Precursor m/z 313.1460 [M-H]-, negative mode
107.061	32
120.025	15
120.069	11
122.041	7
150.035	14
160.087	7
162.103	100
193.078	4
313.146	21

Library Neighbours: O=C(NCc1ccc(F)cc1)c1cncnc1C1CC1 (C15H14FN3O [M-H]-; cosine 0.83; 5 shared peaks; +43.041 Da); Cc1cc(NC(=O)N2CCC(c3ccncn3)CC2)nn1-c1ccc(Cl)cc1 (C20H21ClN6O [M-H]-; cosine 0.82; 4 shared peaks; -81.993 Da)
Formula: C17H19FN4O
Precursor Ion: C17H18FN4O-
Groups: urea; benzene ring; pyrazole; aryl fluoride
Smiles: O=C(NCc1ccc(F)cc1)N1CCn2nc(C3CC3)cc2C1
Instrument: Orbitrap ID-X
Collision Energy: stepped or merged NCE 20/30/60
